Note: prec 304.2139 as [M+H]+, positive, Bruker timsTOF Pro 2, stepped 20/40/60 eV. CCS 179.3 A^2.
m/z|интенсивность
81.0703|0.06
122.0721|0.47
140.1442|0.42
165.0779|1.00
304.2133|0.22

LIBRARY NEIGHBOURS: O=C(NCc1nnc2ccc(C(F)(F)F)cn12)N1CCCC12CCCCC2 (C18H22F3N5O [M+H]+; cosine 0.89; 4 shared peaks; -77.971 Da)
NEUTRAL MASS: 303.2059
CANDIDATE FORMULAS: C13H26FN5O2 (-1.4 ppm), C16H25N5O (+2.4 ppm), C14H30N3O2P (-3.1 ppm), C16H33NS2 (+3.9 ppm), C15H29NO5 (+6.8 ppm); 8 CHNOPSFCl formulas within 10 ppm
FORMULA: C16H25N5O
FRAGMENTS: 165.0779 C7H9N4O+, 140.1442 C9H18N+, 122.0721 C6H8N3+, 81.0703 C6H9+
SMILES: O=C(NCc1nnc2n1CCC2)N1CCC2CCCCC2C1
